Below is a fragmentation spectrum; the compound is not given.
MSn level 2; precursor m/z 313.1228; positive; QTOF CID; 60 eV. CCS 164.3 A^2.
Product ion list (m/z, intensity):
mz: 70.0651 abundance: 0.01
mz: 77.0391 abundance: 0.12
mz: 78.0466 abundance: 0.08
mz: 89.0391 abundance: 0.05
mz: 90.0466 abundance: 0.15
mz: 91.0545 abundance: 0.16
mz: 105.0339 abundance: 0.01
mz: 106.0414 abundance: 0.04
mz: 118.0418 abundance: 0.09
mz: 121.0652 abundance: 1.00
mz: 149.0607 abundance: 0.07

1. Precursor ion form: [M+H]+
2. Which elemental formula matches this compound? C14H20N2O4S
3. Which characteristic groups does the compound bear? ester; methoxy; sulfonamide; benzene ring; pyrrolidine
4. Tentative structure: N1(S(=O)(=O)N(C)Cc2ccc(C(=O)OC)cc2)CCCC1
5. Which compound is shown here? methyl 4-{[methyl(pyrrolidine-1-sulfonyl)amino]methyl}benzoate
